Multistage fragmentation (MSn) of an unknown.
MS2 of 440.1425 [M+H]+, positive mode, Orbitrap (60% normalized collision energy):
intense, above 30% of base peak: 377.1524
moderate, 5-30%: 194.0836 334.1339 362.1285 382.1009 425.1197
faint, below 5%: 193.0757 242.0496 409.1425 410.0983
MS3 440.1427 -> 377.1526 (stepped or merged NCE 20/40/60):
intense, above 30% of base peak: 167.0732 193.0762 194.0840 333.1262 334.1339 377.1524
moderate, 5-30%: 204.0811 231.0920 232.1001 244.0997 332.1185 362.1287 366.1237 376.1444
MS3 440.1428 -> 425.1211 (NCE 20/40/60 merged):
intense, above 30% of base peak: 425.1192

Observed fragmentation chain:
C26H22N3O2S+ -(CH3OS)-> C25H19N3O+
C26H22N3O2S+ -(CH3)-> C25H19N3O2S+
What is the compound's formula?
C26H21N3O2S
Proposed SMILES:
[nH]1c(-c2ccc([S+](C)[O-])cc2)nc(-c2ccc3cc(OC)ccc3c2)c1-c1ccncc1
